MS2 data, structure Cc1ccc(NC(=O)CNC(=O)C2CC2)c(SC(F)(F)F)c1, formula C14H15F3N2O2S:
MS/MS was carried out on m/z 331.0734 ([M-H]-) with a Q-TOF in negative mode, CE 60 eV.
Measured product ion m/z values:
high (above 30% of base peak): 137.030 [C7H7NS-]; 164.018 [C8H6NOS-]
mid (5-30%): 100.968 [CF3S-]; 136.023 [C7H6NS-]
low (below 5%): 163.008; 166.012; 191.001
